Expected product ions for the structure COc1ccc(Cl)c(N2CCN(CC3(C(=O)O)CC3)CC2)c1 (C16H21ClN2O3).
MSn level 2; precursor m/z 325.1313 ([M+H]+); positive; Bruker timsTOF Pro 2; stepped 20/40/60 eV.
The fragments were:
m/z (Th)	RelativeIntensity	ion
70.066	0.03	C4H8N+
141.011	0.02	C7H6ClO+
148.075	0.04	C9H10NO+
149.084	0.04
168.021	0.08	C8H7ClNO+
169.028	0.04
184.053	0.16	C9H11ClNO+
191.118	0.03	C11H15N2O+
196.053	0.12	C10H11ClNO+
204.126	0.03	C12H16N2O+
224.072	0.09
227.094	0.03	C11H16ClN2O+
239.095	0.31	C12H16ClN2O+
325.132	1.00	C16H22ClN2O3+
CCS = 177.9
